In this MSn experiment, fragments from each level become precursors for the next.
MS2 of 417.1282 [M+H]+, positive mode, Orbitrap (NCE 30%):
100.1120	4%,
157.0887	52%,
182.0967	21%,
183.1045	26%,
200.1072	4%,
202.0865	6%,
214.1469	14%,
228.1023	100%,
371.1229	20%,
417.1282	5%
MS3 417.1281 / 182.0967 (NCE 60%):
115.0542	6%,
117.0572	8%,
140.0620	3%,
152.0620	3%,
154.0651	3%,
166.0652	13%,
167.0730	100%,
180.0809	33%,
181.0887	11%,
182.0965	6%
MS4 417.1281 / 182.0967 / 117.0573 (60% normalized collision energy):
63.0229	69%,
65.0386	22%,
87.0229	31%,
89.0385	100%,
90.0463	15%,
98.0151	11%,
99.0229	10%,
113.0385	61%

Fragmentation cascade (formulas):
C21H22FN2O4S+, minus C8H10FNO4S gives C13H12N+, minus C5H5 gives C8H7N+
1. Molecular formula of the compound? C21H21FN2O4S
2. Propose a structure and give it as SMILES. CN(C1CCc2c(CC(=O)O)c3ccccc3n2C1)S(=O)(=O)c1ccc(F)cc1
